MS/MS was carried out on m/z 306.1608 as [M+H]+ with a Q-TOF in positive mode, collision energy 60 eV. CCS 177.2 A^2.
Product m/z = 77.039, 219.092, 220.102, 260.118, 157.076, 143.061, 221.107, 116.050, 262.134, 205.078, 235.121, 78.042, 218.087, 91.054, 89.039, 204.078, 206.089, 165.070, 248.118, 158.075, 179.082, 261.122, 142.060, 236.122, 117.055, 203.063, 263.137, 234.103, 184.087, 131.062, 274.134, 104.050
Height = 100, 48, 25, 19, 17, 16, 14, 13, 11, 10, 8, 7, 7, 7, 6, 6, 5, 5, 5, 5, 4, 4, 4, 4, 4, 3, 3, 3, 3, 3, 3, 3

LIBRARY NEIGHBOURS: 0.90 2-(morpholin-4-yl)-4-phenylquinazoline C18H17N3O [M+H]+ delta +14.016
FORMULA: C19H19N3O
FRAGMENTS: 262.134 C17H16N3+, 260.118 C17H14N3+, 248.118 C16H14N3+, 221.107 C15H13N2+, 219.092 C15H11N2+, 91.054 C7H7+, 89.039 C7H5+, 77.039 C6H5+
DIAGNOSTIC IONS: 77.039 = phenyl
SMILES: Cc1cccc(-c2nc(N3CCOCC3)nc3ccccc23)c1
